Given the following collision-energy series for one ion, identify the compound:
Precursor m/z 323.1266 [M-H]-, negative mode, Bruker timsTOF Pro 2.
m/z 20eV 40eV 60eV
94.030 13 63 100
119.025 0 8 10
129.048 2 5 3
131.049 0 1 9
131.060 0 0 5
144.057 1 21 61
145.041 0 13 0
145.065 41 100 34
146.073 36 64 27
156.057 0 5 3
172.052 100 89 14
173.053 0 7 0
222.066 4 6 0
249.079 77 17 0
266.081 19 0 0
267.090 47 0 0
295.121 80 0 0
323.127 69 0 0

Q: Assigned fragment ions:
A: 145.041 C8H5N2O-, 144.057 C8H6N3-, 94.030 C5H4NO-
Q: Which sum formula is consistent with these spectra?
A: C16H16N6O2
Q: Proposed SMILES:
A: CCOc1ncccc1C(=O)Nc1cccc(-n2cnnn2)c1C
